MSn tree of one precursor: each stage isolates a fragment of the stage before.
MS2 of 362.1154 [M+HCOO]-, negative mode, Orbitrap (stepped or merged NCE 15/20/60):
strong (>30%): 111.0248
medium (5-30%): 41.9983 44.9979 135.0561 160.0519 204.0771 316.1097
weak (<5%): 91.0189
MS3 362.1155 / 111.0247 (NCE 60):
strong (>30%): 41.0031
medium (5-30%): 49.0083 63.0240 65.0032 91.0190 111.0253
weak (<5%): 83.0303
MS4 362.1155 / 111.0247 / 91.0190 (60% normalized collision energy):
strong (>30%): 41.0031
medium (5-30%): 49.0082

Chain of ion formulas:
C17H17FN3O5-, minus C11H13N3O4 gives C6H4FO-, minus FH gives C6H3O-
- Neutral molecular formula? C16H16FN3O3
- What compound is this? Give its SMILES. NC(=O)c1cccc(NC(=O)NCCOc2ccc(F)cc2)c1
